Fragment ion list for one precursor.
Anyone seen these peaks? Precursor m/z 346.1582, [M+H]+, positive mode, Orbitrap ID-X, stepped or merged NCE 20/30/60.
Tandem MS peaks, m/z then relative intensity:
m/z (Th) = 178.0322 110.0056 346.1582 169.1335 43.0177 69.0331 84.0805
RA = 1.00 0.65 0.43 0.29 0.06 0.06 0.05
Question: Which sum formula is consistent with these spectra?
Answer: C18H23N3O2S
Question: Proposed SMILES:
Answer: Cc1oc(-c2ccsc2)nc1CN1CCC(N2CCCC2=O)CC1
